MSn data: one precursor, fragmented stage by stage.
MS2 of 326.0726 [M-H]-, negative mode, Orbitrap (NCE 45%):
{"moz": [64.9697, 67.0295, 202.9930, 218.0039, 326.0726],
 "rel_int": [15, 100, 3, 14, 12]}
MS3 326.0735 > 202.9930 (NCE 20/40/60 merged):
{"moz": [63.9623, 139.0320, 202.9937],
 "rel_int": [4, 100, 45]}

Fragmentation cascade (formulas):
C14H17ClN3O2S- -(C6H9N3)-> C8H8ClO2S-
Determine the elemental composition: C14H18ClN3O2S
Please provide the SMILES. Cc1cc(S(=O)(=O)NCCCn2ccnc2)c(C)cc1Cl
